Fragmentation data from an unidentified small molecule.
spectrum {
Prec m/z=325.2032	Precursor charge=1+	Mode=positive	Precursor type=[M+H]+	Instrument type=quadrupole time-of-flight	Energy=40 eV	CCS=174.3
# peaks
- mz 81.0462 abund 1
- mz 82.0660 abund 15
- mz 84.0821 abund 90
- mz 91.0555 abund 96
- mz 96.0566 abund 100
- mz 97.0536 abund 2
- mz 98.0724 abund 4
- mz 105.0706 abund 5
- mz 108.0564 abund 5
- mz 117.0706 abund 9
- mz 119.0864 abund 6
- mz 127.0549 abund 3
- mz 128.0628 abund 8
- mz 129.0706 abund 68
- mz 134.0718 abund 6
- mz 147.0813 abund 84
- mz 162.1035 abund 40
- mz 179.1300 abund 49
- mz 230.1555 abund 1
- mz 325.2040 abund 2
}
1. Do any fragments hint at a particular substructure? 91.0555 = benzyl/tropylium; 84.0821 = tetrahydropyridinium (piperidine type)
2. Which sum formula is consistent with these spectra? C19H24N4O
3. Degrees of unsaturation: 10
4. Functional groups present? amide; aniline nitrogen; benzene ring; piperidine
5. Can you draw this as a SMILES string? O=C(CCCc1ccccc1)N1CCC(Nc2cccnn2)CC1
